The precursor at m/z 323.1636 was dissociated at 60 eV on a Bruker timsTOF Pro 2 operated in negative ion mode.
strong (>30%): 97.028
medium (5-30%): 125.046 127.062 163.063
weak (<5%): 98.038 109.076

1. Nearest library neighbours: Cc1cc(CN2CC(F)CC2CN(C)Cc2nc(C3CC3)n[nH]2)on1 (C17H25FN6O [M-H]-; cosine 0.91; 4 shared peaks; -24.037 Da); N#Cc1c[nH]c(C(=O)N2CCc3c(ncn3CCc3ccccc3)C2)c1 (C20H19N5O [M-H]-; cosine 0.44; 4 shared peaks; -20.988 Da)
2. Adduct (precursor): [M-H]-
3. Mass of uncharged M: 324.1710
4. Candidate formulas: C14H21FN6O2 (-0.4 ppm), C15H25N4O2P (-2.0 ppm), C13H28N2O5S (-3.1 ppm), C19H26F2S (-4.5 ppm), C15H30FO2PS (+6.4 ppm); 34 CHNOPSFCl formulas within 10 ppm
5. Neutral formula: C14H21FN6O2
6. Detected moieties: tertiary amine; pyrrolidine
7. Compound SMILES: C(C1CC(F)CN1Cc1cc(C)no1)N(C)Cc1nc(=O)[nH][nH]1
